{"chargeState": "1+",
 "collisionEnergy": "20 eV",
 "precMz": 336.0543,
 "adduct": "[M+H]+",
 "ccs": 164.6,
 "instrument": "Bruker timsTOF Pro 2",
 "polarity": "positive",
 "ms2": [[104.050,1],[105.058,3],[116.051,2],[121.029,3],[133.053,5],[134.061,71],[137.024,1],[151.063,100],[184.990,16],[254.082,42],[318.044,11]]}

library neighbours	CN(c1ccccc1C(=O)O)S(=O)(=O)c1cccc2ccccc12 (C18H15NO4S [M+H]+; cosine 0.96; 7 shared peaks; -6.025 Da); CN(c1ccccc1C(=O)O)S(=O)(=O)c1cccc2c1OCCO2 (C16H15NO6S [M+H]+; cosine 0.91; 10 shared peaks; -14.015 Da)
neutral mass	335.0464
formula	C15H13NO6S
precursor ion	C15H14NO6S+
groups	carboxylic acid, aniline nitrogen, sulfonamide, benzene ring
smiles	CN(c1ccccc1C(=O)O)S(=O)(=O)c1ccc2c(c1)OCO2
